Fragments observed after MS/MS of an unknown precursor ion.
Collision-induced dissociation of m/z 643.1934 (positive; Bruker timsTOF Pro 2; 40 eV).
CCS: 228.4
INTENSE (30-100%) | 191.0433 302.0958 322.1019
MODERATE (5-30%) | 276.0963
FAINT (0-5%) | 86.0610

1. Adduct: [2M+H]+
2. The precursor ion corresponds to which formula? C24H29F6N6O8+
3. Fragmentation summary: 86.0610 C4H8NO+
4. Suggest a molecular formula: C12H14F3N3O4
5. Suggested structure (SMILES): CCn1ncc(C(=O)N2CCOC(C(=O)O)C2)c1C(F)(F)F
